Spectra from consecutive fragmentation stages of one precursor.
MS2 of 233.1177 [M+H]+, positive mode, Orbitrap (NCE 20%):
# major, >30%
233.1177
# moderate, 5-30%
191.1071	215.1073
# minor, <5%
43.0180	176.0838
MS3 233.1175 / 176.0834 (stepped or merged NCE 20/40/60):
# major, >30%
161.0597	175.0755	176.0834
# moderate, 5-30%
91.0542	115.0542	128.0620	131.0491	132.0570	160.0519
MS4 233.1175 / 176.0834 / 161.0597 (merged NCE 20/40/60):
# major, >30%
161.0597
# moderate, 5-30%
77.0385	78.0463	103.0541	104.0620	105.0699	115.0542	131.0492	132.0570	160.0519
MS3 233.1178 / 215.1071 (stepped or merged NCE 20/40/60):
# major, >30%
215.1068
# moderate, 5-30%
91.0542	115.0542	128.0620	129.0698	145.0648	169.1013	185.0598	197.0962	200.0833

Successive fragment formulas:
C14H17O3+, minus C3H5O gives C11H12O2+, minus CH3 gives C10H9O2+
C14H17O3+, minus H2O gives C14H15O2+
1. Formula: C14H16O3
2. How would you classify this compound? Benzopyrans / 1-benzopyrans
3. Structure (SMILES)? COc1cc2c(cc1C(C)=O)C=CC(C)(C)O2
4. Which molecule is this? Encecalin
